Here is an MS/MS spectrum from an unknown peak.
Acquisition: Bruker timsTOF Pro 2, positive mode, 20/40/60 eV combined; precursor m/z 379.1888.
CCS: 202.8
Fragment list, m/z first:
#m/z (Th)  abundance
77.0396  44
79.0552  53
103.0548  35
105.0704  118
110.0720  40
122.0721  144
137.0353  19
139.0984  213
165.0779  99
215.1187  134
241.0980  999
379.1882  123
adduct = [M+H]+
formula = C20H22N6O2
name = N-[6-(2,3-dimethylphenoxy)pyridin-3-yl]-3-(4H-1,2,4-triazol-3-yl)pyrrolidine-1-carboxamide
smiles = Cc1cccc(Oc2ccc(NC(=O)N3CCC(c4nnc[nH]4)C3)cn2)c1C
